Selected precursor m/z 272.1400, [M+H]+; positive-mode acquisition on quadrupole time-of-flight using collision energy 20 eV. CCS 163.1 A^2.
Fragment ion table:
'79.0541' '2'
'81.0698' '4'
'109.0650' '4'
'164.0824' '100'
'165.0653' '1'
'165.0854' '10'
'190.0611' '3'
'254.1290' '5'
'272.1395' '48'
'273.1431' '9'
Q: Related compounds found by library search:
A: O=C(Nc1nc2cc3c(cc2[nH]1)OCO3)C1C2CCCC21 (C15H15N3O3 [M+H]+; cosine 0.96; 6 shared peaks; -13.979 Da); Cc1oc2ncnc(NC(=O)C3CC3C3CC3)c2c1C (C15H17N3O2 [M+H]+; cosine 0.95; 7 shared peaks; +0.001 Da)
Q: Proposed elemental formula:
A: C15H17N3O2
Q: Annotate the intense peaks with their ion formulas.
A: 254.1290 C15H16N3O+, 164.0824 C8H10N3O+, 109.0650 C7H9O+, 81.0698 C6H9+
Q: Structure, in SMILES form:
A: C#CCCCCC(=O)Nc1ncnc2oc(C)c(C)c12
